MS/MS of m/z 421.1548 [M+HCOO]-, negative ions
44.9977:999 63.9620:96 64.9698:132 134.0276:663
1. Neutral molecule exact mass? 376.1569
2. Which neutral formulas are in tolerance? C14H29FO8S (-0.3 ppm), C18H24N4O3S (-0.8 ppm), C21H20F4N2 (+0.9 ppm), C13H24F4N4O2S (+2.6 ppm), C19H25N2O4P (+3.7 ppm); 48 CHNOPSFCl formulas within 5 ppm
3. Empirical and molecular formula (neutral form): C18H24N4O3S
4. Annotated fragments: 134.0276 C4H8NO2S-, 64.9698 HO2S-, 63.9620 O2S-
5. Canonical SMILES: Cn1cc(CCCNC(=O)c2cccc(S(=O)(=O)N3CCCC3)c2)cn1
6. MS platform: Orbitrap ID-X
7. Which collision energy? 60% (normalized)
